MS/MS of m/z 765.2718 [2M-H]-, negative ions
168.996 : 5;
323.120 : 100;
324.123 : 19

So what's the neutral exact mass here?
383.1403
Neutral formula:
C18H25NO6S
MS2 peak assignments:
168.996 C7H5O3S-
Rings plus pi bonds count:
7
Name:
2-(4-methoxy-3-{3-oxa-9-azaspiro[5.5]undecane-9-sulfonyl}phenyl)acetic acid
Enter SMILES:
COc1ccc(CC(=O)O)cc1S(=O)(=O)N1CCC2(CCOCC2)CC1
Instrument:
Bruker timsTOF Pro 2
Energy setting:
60 eV
CCS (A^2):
258.5
